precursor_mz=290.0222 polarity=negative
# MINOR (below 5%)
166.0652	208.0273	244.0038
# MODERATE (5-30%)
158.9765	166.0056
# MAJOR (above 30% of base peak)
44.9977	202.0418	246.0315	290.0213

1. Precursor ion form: [M-H]-
2. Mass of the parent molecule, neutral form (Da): 291.0298
3. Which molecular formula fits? C14H10ClNO4
4. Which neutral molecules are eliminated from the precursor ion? CO2 (carbon dioxide) to 246.0315
5. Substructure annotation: carboxylic acid, aniline nitrogen, benzene ring, aryl chloride
6. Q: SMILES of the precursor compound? O=C(O)c1ccccc1Nc1cc(Cl)ccc1C(=O)O
7. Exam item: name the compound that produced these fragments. Lobenzarit
8. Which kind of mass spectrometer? Orbitrap ID-X
9. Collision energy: 20% (normalized)
